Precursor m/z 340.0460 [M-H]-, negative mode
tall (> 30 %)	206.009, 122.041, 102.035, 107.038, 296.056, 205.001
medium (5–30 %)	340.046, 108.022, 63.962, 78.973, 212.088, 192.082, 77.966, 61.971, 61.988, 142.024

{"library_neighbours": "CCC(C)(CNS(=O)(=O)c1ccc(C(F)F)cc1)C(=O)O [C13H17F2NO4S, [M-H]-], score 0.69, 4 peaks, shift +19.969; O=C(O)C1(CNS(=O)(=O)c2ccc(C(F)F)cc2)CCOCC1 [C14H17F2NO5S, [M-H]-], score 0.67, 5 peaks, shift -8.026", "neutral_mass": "341.0533", "formula": "C15H13F2NO4S", "precursor_ion": "C15H12F2NO4S-", "fragments": "296.056 C14H12F2NO2S-; 206.009 C7H6F2NO2S-; 205.001 C7H5F2NO2S-; 102.035 C7H4N-; 78.973 HNO2S-; 77.966 NO2S-; 63.962 O2S-; 61.971 NOS-", "rdbe": "9", "smiles": "O=C(O)c1cccc(CNS(=O)(=O)c2ccc(C(F)F)cc2)c1", "instrument": "Orbitrap ID-X, MSn scans merged into one pseudo-MS2", "collision_energy": "NCE 20/30/40/60 merged"}
